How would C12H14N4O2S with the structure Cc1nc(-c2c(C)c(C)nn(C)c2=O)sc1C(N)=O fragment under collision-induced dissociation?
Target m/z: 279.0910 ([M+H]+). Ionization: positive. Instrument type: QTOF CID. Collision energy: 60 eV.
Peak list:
67.042: 62
70.996: 246
73.011: 68
80.050: 77
92.050: 126
107.061: 83 (C6H7N2+)
109.012: 67
123.016: 72
135.057: 226 (C7H7N2O+)
136.022: 146
136.063: 151 (C7H8N2O+)
137.030: 87
138.038: 161
150.038: 128
162.037: 64
164.018: 93
164.053: 221
164.082: 999
207.059: 124
CCS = 158.7
